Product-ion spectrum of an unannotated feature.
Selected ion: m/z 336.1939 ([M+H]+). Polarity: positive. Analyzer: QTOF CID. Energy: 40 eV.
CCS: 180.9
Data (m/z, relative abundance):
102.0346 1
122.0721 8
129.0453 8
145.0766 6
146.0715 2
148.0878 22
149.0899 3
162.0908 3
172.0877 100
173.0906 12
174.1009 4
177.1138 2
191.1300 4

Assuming [M+H]+, subtracting the adduct gives 336.1939 - 1.0073 = 335.1866 Da for the neutral.
Exam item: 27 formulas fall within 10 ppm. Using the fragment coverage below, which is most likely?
C15H22FN7O -1.1 ppm, 89%
C18H21N7 +2.3 ppm, 89%
C17H26ClN5 -3.1 ppm, 89%
C15H25N7S -7.7 ppm, 89%
Candidate C18H21N7 preferred (+2.3 ppm, RDBE 12); candidates such as C17H26ClN5 achieve the same coverage only with more heteroatom kinds.
Working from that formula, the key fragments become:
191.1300 C10H15N4+, loss of C8H7N3
172.0877 C10H10N3+, loss of C8H12N4
162.0908 C8H10N4+, loss of C10H12N3
148.0878 C8H10N3+, loss of C10H12N4
129.0453 C8H5N2+, loss of C10H17N5
122.0721 C6H8N3+, loss of C12H14N4
Matched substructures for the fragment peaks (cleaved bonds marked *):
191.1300 *CCN1CCN(c2ncccn2)CC1
172.0877 *CCNc1cnc2ccccc2n1
162.0908 *N1CCN(c2ncccn2)CC1
148.0878 *CCN(CC*)c1ncccn1
Solution: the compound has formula C18H21N7 and SMILES c1cnc(N2CCN(CCNc3cnc4ccccc4n3)CC2)nc1.
